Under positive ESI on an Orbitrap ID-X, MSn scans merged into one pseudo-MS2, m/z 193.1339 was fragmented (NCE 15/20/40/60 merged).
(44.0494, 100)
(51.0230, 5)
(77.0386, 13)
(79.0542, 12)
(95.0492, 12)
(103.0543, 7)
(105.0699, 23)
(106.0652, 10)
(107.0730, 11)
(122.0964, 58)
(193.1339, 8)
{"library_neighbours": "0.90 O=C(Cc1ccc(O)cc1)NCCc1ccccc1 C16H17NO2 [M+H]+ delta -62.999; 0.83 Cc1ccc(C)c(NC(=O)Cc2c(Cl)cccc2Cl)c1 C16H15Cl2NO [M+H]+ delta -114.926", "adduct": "[M+H]+", "candidate_formulas": "C11H16N2O (+1.9 ppm), C8H17FN2O2 (-4.1 ppm)", "formula": "C11H16N2O", "fragments": "122.0964 C8H12N+, 107.0730 C7H9N+, 106.0652 C7H8N+, 105.0699 C8H9+, 103.0543 C8H7+, 77.0386 C6H5+, 44.0494 C2H6N+", "diagnostic_ions": "77.0386 = phenyl", "smiles": "c1(NC(=O)C(C)N)c(C)cccc1C", "name": "tocainide"}
